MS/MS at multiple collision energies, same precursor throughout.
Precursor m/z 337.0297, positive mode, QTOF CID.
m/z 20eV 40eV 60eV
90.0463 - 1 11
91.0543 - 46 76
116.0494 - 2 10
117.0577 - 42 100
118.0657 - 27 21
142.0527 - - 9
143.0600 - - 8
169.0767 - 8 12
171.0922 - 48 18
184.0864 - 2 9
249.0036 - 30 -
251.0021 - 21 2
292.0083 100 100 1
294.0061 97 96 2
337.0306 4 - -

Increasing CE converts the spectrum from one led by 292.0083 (C12H11BrN3O+) to one led by 117.0577 (C8H7N+).
Name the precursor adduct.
[M+H]+
Assign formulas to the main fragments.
292.0083 C12H11BrN3O+; 118.0657 C8H8N+; 117.0577 C8H7N+; 116.0494 C8H6N+
Molecular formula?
C13H13BrN4O2
Proposed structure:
CC(Nc1cccc(Oc2ncc(Br)cn2)c1)C(N)=O
